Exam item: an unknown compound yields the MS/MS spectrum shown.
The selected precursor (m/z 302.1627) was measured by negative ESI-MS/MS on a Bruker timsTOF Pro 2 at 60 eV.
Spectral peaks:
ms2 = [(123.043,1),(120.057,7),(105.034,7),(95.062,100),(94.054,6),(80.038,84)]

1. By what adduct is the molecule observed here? [M-H]-
2. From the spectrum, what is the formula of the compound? C15H21N5O2
3. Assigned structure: CCc1nc(C(=O)NC2CCOC2c2cnn(C)c2C)c[nH]1
4. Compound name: N-[(2R,3S)-2-(1,5-dimethyl-1H-pyrazol-4-yl)oxolan-3-yl]-2-ethyl-1H-imidazole-4-carboxamide
